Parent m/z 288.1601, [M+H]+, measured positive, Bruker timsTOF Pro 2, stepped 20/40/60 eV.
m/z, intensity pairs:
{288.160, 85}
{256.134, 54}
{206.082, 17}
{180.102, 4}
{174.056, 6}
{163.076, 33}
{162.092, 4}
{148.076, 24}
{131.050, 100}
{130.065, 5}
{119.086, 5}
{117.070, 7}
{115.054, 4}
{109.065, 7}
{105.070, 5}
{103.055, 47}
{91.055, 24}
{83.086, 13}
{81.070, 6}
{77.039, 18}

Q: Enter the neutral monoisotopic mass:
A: 287.1521
Q: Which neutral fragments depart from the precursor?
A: CH4O (methanol) to 256.134
Q: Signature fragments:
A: 91.055 = benzyl/tropylium; 77.039 = phenyl
Q: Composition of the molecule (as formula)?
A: C17H21NO3
Q: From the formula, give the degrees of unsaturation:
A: 8
Q: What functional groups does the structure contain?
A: ester; amide; methoxy; benzene ring
Q: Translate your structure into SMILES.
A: COC(=O)c1ccc(CCNC(=O)CC2C=CCC2)cc1
